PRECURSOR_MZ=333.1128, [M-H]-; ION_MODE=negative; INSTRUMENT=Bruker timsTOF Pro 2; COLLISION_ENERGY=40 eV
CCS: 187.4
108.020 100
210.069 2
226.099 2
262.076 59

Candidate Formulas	C16H19ClN4O2 (+1.3 ppm), C11H22ClF3N4S (-1.5 ppm), C13H25ClF2O3S (+5.9 ppm), C11H19FN6O3S (-6.8 ppm); 76 CHNOPSFCl formulas within 10 ppm
Formula	C16H19ClN4O2
Rdbe	9
Smiles	CC(C)c1ccc(C(=O)Nc2ccn(CCC(N)=O)n2)cc1Cl
